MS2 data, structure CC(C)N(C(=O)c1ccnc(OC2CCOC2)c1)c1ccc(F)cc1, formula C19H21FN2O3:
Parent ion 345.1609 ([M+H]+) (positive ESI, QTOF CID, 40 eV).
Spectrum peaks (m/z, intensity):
strong (>30%): 233.0727 275.1196
medium (5-30%): 79.0543 95.0370 122.0247 178.0504 215.0621
weak (<5%): 71.0492 94.0292 96.0445 121.0290 152.0876 205.0775 235.1084 273.1043 277.1548
